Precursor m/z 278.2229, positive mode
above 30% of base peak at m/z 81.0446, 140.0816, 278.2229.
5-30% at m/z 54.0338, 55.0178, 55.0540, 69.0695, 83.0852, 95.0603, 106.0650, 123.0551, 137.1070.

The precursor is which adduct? [M+H]+
Identify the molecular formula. C16H27N3O
Name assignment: 3-(1H-PYRAZOL-4-YL)-N-(3,3,5,5-TETRAMETHYLCYCLOHEXYL)PROPANAMIDE
Proposed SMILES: CC1(C)CC(NC(=O)CCc2cn[nH]c2)CC(C)(C)C1
MS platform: Orbitrap ID-X, MSn scans merged into one pseudo-MS2
CE: stepped or merged NCE 20/30/40/60
